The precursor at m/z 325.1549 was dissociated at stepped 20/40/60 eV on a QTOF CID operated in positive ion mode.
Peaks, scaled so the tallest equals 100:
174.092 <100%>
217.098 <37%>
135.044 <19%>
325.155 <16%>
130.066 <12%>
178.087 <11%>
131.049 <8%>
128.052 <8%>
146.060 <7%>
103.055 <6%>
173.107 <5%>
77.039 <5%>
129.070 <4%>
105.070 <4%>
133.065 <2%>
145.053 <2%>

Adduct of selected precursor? [M+H]+
Fragment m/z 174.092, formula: C11H12NO+
Suggest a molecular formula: C19H20N2O3
How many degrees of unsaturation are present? 11
Which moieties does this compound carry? amide, lactam, benzene ring, furan
Write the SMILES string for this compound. O=C(NCCN1CCc2ccccc2C1=O)c1occ2c1CCC2
